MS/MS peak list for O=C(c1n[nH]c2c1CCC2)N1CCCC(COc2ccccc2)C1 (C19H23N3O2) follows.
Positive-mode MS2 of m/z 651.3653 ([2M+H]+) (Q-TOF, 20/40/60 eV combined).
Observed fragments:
135.0560	14 C7H7N2O+;
192.1384	9 C12H18NO+;
232.1460	3 C13H18N3O+;
326.1863	100 C19H24N3O2+
CCS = 247.5
